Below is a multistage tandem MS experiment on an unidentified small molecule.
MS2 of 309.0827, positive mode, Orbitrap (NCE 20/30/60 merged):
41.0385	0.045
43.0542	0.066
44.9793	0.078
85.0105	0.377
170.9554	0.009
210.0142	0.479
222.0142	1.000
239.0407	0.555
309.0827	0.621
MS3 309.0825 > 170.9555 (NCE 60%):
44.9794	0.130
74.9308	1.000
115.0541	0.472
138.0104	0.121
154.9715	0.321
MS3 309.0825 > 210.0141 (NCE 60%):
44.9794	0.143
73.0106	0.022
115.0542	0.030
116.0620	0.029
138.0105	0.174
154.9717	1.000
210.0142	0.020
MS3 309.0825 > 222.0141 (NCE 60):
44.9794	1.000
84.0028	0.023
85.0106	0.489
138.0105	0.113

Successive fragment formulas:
C15H18ClN2OS+ -(C5H9NO)-> C10H9ClNS+
C15H18ClN2OS+ -(C4H9NO)-> C11H9ClNS+
- What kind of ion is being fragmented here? [M+H]+
- What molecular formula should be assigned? C15H17ClN2OS
- What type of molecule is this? Thiazoles
- Compound: Azoramide
- Candidate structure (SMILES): CCCC(=O)NCCc1csc(-c2ccc(Cl)cc2)n1
